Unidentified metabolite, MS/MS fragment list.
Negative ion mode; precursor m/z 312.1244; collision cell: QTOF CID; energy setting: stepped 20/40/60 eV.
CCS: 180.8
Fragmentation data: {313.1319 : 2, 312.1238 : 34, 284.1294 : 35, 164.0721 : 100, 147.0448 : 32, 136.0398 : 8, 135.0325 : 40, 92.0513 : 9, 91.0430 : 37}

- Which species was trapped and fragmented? [M-H]-
- Which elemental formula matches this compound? C18H19NO4
- Identify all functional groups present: ester, imide, benzene ring
- What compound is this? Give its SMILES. c1(N2C(=O)C3CC=C(C)CC3C2=O)ccc(C(=O)OCC)cc1
